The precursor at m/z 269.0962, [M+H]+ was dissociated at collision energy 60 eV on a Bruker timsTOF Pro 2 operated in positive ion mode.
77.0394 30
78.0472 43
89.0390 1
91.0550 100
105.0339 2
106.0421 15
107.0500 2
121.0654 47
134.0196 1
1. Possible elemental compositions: C12H16N2O3S (+2.8 ppm), C11H18ClFO4 (+4.3 ppm), C10H18FO5P (+5.0 ppm), C11H19Cl2FN2 (-7.5 ppm), C14H14F2O3 (-8.1 ppm); 29 CHNOPSFCl formulas within 10 ppm
2. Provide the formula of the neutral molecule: C12H16N2O3S
3. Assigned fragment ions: 121.0654 C8H9O+, 91.0550 C7H7+, 78.0472 C6H6+
4. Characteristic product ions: 91.0550 = benzyl/tropylium; 77.0394 = phenyl
5. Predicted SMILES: C(=O)(NC)NC(=O)CSCc1cccc(OC)c1
